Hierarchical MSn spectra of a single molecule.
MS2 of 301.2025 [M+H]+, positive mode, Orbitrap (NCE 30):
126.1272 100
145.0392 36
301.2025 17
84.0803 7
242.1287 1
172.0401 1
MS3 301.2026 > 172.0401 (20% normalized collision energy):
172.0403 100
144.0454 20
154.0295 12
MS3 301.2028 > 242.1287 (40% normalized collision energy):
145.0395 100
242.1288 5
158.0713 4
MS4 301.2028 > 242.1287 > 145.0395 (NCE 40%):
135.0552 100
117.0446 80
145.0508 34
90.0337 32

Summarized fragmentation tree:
C17H25N4O+ -(C3H9N)-> C14H16N3O+ -(C6H11N)-> C8H5N2O+
FORMULA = C17H24N4O
SMILES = CC(C)N1CCC(N(C)C(=O)c2cnc3[nH]ccc3c2)CC1
